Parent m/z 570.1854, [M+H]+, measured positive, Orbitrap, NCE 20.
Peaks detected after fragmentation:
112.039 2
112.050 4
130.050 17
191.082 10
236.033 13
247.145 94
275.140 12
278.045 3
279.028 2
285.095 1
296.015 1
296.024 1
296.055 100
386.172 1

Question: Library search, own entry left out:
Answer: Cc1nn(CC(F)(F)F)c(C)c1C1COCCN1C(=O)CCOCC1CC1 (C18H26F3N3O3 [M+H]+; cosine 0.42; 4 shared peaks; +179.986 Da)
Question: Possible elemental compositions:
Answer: C26H27F4N3O7 (-0.7 ppm), C24H32N3O11P (+1.2 ppm), C15H33ClFN9O9S (-2.3 ppm), C29H28N7O2PS (+3.2 ppm), C28H27F3N5O3P (-3.9 ppm); 292 CHNOPSFCl formulas within 5 ppm
Question: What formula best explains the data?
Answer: C26H27F4N3O7
Question: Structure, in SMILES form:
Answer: CC(NC(=O)C(=O)Nc1ccccc1C(C)(C)C)C(=O)NC(CC(=O)O)C(=O)COc1c(F)c(F)cc(F)c1F
Question: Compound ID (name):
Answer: Emricasan
